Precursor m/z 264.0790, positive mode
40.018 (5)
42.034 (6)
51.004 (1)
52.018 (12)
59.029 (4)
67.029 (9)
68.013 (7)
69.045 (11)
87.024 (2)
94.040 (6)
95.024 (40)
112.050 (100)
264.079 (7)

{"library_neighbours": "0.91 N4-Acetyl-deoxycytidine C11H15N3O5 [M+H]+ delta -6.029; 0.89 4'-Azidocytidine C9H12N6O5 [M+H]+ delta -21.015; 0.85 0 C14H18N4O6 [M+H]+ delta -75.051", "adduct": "[M+H]+", "candidate_formulas": "C9H11F2N3O4 (-0.1 ppm), C6H16Cl2FN5O (+0.5 ppm), C9H17ClF3NS (-1.9 ppm); 14 CHNOPSFCl formulas within 5 ppm", "formula": "C9H11F2N3O4", "precursor_ion": "C9H12F2N3O4+", "fragments": "112.050 C4H6N3O+, 95.024 C4H3N2O+, 69.045 C3H5N2+", "smiles": "Nc1ccn(C2OC(CO)C(O)C2(F)F)c(=O)n1", "name": "gemcitabine", "main_family": "Trichocomaceae", "instrument": "Orbitrap ID-X, MSn scans merged into one pseudo-MS2", "collision_energy": "stepped or merged NCE 20/30/40/60"}
